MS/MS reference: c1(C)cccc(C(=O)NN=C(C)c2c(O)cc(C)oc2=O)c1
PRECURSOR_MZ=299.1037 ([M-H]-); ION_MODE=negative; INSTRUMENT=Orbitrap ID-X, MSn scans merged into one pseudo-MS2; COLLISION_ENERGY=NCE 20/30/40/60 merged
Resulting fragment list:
171.0924, 100;
215.0817, 63;
96.0328, 31;
299.1027, 24 C16H15N2O4-;
213.1030, 13;
41.9983, 8 CNO-;
41.0031, 8;
122.0610, 5 C7H8NO-
